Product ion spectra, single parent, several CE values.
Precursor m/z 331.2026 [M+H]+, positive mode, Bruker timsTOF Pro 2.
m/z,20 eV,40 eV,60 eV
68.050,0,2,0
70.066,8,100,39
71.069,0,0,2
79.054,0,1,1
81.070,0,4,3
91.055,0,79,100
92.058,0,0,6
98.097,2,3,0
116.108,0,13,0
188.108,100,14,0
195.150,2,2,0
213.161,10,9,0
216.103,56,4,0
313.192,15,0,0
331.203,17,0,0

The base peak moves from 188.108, C12H14NO+, at the lowest energy to 91.055, C7H7+, at the highest.
Fragments	313.192 C19H25N2O2+, 216.103 C13H14NO2+, 188.108 C12H14NO+, 116.108 C6H14NO+, 91.055 C7H7+, 70.066 C4H8N+
Formula	C19H26N2O3
Smiles	O=C(NCC1(CO)CCC1)C1CCCN1C(=O)Cc1ccccc1
